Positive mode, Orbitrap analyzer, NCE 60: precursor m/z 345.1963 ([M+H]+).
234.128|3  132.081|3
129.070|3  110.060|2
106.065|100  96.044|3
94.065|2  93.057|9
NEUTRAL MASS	344.1889
FORMULA	C23H24N2O
SMILES	CC(CCc1ccccn1)(CCc1ccccn1)C(=O)c1ccccc1
